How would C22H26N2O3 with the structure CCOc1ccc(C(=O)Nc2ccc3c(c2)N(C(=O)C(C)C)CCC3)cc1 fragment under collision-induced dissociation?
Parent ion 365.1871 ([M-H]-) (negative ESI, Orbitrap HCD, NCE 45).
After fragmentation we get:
strong (>30%): 335.1400 [C20H19N2O3-]
medium (5-30%): 267.1125 [C16H15N2O2-] 295.1451 [C18H19N2O2-] 336.1474 [C20H20N2O3-] 365.1873 [C22H25N2O3-]
weak (<5%): 265.0981 [C16H13N2O2-]
